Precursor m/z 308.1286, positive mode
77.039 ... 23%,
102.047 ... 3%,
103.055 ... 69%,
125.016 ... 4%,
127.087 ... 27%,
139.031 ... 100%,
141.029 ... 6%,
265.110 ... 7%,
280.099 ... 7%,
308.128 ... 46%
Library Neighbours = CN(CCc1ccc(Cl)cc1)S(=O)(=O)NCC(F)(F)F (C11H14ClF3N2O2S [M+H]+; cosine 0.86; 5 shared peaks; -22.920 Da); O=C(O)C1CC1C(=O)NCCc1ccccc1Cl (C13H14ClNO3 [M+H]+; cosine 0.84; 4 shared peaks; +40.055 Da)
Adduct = [M+H]+
Formula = C14H18ClN5O
Precursor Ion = C14H19ClN5O+
Smiles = Clc1ccc(CCn2nnnc2N2CCCOCC2)cc1
Instrument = Bruker timsTOF Pro 2
Collision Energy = 20/40/60 eV combined
